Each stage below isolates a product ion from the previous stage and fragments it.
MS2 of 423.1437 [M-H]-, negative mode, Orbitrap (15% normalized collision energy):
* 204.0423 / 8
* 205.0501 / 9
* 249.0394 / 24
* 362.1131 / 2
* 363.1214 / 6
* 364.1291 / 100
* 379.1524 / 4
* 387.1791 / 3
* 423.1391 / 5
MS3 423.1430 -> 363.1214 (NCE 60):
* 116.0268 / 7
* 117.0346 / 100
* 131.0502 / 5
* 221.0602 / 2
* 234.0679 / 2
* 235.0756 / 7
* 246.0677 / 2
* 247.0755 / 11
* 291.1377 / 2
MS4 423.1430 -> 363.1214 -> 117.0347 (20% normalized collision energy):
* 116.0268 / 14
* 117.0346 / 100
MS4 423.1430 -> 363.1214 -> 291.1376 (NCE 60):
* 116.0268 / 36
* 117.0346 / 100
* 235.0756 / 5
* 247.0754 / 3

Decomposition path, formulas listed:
C24H23O7- -(C2H4O2)-> C22H19O5- -(C14H14O4)-> C8H5O-
C24H23O7- -(C2H4O2)-> C22H19O5- -(C2O3)-> C20H19O2-
- Deduce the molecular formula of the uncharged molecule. C24H24O7
- Compound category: Fatty acid esters
- Pathway/superclass/class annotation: Shikimates and Phenylpropanoids > Lignans > Neolignans
- Enter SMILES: COC(=O)C1(Cc2ccc(O)c(CC=C(C)C)c2)OC(=O)C(O)=C1c1ccc(O)cc1
- Common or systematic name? butyrolactone i
